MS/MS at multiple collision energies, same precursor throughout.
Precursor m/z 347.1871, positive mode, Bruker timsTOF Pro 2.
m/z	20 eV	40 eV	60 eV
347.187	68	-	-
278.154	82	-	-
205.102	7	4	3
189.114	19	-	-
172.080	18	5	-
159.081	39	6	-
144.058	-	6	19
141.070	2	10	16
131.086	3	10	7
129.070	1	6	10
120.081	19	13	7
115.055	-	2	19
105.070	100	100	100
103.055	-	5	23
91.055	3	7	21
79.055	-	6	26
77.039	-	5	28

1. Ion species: [M+H]+
2. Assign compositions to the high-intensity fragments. 278.154 C19H20NO+, 189.114 C10H13N4+, 159.081 C11H11O+, 141.070 C11H9+, 120.081 C8H10N+, 115.055 C9H7+, 105.070 C8H9+, 103.055 C8H7+
3. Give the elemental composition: C21H22N4O
4. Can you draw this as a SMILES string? c1(Cn2cncn2)cccc(CNC(=O)C2CC2c2ccccc2C)c1
5. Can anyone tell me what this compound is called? 2-(2-methylphenyl)-N-({3-[(1H-1,2,4-triazol-1-yl)methyl]phenyl}methyl)cyclopropane-1-carboxamide
